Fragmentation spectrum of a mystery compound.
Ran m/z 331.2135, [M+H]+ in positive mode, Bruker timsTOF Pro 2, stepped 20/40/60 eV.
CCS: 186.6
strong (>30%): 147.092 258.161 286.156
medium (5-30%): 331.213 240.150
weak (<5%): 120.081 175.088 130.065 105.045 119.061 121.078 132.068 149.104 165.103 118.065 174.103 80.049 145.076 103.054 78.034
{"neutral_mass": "330.2056", "neutral_losses": "C2H7N (dimethylamine or ethylamine) to 286.156", "formula": "C18H26N4O2", "smiles": "C(=O)(NC1(C(=O)NCC)CCCC1)c1cc(N2CCCC2)ccn1"}
